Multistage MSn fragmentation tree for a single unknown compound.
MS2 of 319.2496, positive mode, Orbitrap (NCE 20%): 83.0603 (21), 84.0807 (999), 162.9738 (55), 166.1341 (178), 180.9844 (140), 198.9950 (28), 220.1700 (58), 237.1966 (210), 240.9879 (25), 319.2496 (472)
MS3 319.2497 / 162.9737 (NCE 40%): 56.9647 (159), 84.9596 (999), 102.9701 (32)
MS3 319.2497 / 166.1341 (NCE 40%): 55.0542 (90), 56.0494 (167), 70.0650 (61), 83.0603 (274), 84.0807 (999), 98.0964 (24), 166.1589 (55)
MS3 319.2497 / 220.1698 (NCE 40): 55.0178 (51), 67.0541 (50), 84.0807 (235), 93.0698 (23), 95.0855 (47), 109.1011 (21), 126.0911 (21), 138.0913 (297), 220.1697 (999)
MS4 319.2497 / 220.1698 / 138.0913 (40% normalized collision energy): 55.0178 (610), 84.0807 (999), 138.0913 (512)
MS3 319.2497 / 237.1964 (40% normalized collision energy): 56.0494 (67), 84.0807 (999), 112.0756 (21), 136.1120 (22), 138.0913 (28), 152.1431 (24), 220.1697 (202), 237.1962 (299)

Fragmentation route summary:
C18H31N4O+, minus C9H15NO gives C9H16N3+
C18H31N4O+, minus C4H9N3 gives C14H22NO+, minus C6H10 gives C8H12NO+
C18H31N4O+, minus C4H6N2 gives C14H25N2O+
1. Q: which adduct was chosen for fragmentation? [M+H]+
2. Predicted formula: C18H30N4O
3. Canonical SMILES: Cc1nccn1CC1CCCN1C(=O)CC1(CN)CCCCC1
